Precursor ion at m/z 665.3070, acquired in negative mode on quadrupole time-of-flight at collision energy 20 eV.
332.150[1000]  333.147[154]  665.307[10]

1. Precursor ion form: [2M-H]-
2. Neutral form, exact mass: 333.1576
3. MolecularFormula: C18H23NO5
4. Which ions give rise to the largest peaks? 332.150 C18H22NO5-
